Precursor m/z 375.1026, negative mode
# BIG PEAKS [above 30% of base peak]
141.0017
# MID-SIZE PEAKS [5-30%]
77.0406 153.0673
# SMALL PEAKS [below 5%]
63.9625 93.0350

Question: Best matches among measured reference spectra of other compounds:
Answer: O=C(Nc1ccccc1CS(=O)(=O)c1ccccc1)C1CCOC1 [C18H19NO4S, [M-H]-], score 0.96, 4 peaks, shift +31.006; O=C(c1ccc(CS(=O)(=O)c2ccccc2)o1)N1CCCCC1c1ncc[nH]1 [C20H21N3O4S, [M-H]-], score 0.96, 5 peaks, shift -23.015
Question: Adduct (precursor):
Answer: [M-H]-
Question: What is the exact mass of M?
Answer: 376.1093
Question: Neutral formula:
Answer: C18H20N2O5S
Question: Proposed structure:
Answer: NC(=O)C1CCCC1NC(=O)c1ccc(CS(=O)(=O)c2ccccc2)o1
Question: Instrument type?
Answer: Bruker timsTOF Pro 2
Question: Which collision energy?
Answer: 40 eV
Question: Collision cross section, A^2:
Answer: 189.5
